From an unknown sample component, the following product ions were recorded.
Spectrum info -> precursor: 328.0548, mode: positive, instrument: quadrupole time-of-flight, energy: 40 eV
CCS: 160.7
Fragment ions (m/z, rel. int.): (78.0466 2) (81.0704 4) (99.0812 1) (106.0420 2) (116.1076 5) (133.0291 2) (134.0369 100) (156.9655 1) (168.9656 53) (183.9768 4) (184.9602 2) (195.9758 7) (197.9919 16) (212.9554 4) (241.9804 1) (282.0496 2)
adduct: [M+H]+
neutral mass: 327.0470
precursor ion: C14H19BrNO3+
fragments: 197.9919 C8H9BrN+, 195.9758 C8H7BrN+, 168.9656 C7H6Br+, 134.0369 C8H6O2+, 116.1076 C6H14NO+
formula: C14H18BrNO3
rdbe: 6
groups: carboxylic acid, secondary amine, benzene ring, aryl bromide
name: 2-(2-bromophenyl)-2-{[(oxan-3-yl)methyl]amino}acetic acid
smiles: C(NC(C(=O)O)c1ccccc1Br)C1CCCOC1
